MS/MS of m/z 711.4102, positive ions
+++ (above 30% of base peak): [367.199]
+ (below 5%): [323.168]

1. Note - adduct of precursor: [2M+Na]+
2. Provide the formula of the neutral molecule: C20H28N2O3
3. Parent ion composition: C40H56N4NaO6+
4. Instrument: Bruker timsTOF Pro 2
5. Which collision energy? 40 eV
6. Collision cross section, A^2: 271.6
